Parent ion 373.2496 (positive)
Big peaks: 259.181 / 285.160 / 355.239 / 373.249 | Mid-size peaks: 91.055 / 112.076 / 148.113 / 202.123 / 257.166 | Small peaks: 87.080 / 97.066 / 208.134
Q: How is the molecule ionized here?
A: [M+H]+
Q: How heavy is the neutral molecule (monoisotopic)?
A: 372.2413
Q: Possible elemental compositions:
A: C17H35F3N2OS (+0.3 ppm), C15H32N8OS (+0.9 ppm), C22H32N2O3 (+2.8 ppm), C20H29FN6 (-3.9 ppm), C15H29FN8O2 (+6.9 ppm); 29 CHNOPSFCl formulas within 10 ppm
Q: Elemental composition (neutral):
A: C22H32N2O3
Q: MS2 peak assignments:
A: 355.239 C22H31N2O2+, 285.160 C17H21N2O2+, 259.181 C16H23N2O+, 148.113 C10H14N+, 112.076 C6H10NO+
Q: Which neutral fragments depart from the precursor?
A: H2O (water) to 355.239
Q: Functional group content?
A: amide, alcohol, benzene ring, piperidine
Q: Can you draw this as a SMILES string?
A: CC(C)C(C)(O)C(=O)N1CCC(C(=O)N(Cc2ccccc2)C2CC2)CC1
Q: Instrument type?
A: Bruker timsTOF Pro 2
Q: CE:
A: 20 eV
Q: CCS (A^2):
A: 192.5
